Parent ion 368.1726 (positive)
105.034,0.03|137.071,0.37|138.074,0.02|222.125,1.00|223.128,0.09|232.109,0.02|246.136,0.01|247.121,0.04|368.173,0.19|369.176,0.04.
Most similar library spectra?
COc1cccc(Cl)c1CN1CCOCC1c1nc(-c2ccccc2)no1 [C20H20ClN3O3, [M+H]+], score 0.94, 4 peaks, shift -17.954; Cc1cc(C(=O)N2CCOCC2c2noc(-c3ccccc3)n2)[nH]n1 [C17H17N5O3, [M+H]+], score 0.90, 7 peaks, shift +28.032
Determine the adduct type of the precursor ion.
[M+H]+
Monoisotopic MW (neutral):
367.1644
Elemental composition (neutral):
C19H21N5O3
Assign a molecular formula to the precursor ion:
C19H22N5O3+
Assign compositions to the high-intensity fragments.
222.125 C11H16N3O2+; 137.071 C7H9N2O+
Connectivity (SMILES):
CC(C)c1cc(C(=O)N2CCOCC2c2noc(-c3ccccc3)n2)n[nH]1
Identified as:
3-(5-phenyl-1,2,4-oxadiazol-3-yl)-4-[5-(propan-2-yl)-1H-pyrazole-3-carbonyl]morpholine
MS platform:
Bruker timsTOF Pro 2
Energy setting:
20 eV
Collision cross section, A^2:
192.2
